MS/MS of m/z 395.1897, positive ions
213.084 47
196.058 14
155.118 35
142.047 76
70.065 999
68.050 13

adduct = [M+H]+
neutral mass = 394.1816
formula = C19H24F2N4O3
diagnostic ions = 70.065 = pyrrolinium (proline/pyrrolidine immonium)
rdbe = 9
smiles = CC(C)NC(=O)N1CCCC1C(=O)NC1CCN(c2c(F)cccc2F)C1=O
instrument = Bruker timsTOF Pro 2
collision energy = 40 eV
ccs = 191.2
